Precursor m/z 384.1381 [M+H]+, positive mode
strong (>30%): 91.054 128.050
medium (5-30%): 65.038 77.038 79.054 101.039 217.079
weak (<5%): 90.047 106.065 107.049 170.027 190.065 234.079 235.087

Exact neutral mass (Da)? 383.1304. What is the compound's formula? C20H21N3O3S. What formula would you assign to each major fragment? 170.027 C7H8NO2S+, 128.050 C9H6N+, 91.054 C7H7+, 79.054 C6H7+, 77.038 C6H5+. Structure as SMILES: CC(C)NS(=O)(=O)c1cccc(CNC(=O)c2ccc3ccccc3n2)c1. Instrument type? Bruker timsTOF Pro 2. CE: 60 eV. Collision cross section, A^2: 192.0.
